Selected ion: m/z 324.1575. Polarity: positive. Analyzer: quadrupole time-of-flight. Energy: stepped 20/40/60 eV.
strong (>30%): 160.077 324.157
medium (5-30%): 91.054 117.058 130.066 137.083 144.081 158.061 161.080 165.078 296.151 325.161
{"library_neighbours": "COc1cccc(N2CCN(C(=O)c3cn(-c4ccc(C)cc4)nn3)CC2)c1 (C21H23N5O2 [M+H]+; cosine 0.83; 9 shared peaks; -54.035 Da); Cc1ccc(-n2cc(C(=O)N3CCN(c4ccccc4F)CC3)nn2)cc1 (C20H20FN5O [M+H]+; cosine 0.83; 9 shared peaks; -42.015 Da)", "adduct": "[M+H]+", "candidate_formulas": "C14H26ClNO5 (+0.8 ppm), C16H17N7O (+2.4 ppm), C12H22F5NO3 (-5.4 ppm), C13H27ClN3O2P (-8.4 ppm), C15H24F3NOS (-8.8 ppm); 36 CHNOPSFCl formulas within 10 ppm", "formula": "C16H17N7O", "fragments": "165.078 C7H9N4O+; 137.083 C6H9N4+; 91.054 C7H7+", "groups": "amide, benzene ring", "name": "4-{2-methyl-5H,6H,7H,8H-[1,2,4]triazolo[1,5-a]pyrazine-7-carbonyl}-1-(3-methylphenyl)-1H-1,2,3-triazole", "smiles": "Cc1cccc(-n2cc(C(=O)N3CCn4nc(C)nc4C3)nn2)c1"}
